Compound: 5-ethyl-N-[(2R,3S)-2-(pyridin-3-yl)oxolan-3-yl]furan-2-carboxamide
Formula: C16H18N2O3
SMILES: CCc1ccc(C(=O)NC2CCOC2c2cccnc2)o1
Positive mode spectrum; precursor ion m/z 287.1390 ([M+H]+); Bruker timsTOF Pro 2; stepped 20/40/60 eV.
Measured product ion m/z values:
(80.0499, 4) C5H6N+
(92.0499, 3) C6H6N+
(103.0549, 2) C8H7+
(120.0816, 5) C8H10N+
(121.0651, 2) C8H9O+
(123.0448, 80) C7H7O2+
(130.0660, 5) C9H8N+
(131.0502, 6) C9H7O+
(140.0714, 3) C7H10NO2+
(147.0924, 9) C9H11N2+
(148.0770, 38) C9H10NO+
(269.1291, 3) C16H17N2O2+
(287.1399, 100) C16H19N2O3+
